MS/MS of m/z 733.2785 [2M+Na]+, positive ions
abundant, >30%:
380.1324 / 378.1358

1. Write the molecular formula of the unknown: C20H22ClN3O
2. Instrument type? Bruker timsTOF Pro 2
3. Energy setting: 20 eV
4. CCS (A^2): 258.5
